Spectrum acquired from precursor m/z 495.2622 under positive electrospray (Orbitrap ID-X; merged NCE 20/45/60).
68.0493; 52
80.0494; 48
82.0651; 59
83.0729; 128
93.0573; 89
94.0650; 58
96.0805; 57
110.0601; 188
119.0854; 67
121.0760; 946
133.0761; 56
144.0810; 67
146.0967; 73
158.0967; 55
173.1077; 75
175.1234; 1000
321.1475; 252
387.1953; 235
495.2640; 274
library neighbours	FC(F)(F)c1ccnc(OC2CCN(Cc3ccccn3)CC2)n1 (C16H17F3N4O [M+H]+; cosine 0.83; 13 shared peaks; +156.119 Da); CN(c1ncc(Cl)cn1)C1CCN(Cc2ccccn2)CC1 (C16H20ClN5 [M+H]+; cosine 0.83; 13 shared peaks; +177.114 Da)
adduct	[M+H]+
candidate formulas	C28H30N8O (+1.3 ppm), C28H38N4S2 (+2.3 ppm), C18H36F2N10S2 (+3.1 ppm); 100 CHNOPSFCl formulas within 5 ppm
formula	C28H30N8O
precursor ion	C28H31N8O+
rdbe	18
class	Indoles
groups	tertiary amine, benzene ring, pyridine, indole, piperidine, morpholine, pyrazole
smiles	c1cncc(CN2CCC(n3ncc4c(N5CCOCC5)nc(-c5ccc6[nH]ccc6c5)nc43)CC2)c1
